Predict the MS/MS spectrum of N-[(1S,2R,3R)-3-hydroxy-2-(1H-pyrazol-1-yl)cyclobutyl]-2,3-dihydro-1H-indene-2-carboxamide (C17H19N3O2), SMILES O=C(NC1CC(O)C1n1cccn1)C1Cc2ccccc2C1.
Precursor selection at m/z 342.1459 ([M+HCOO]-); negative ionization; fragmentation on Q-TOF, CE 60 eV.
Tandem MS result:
ABUNDANT, >30%: 160.0758 | LESS ABUNDANT, 5-30%: 93.0449, 94.0296, 105.0450, 107.0592, 108.0437, 108.0551, 115.0549, 117.0446, 134.0505, 135.0556, 142.0654, 158.0608, 159.0809, 186.0924, 278.1280
Collision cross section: 185.1
